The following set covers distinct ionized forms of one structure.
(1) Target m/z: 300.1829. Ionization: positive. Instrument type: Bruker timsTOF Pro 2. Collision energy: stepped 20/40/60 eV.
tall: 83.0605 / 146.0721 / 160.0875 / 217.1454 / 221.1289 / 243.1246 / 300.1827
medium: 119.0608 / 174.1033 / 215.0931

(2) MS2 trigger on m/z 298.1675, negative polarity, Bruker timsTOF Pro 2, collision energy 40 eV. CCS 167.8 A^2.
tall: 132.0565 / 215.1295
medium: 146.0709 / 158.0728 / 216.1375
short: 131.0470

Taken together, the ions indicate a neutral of 299.1756 from 300.1829 as [M+H]+, 299.1748 from 298.1675 as [M-H]-.
Chemical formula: C16H21N5O. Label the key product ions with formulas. from the [M+H]+ precursor, 243.1246 C13H15N4O+, 217.1454 C12H17N4+, 160.0875 C9H10N3+, 146.0721 C8H8N3+, 83.0605 C4H7N2+. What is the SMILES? c12ccccc1nc(N1CCCN(C(=O)NC3CC3)CC1)[nH]2.
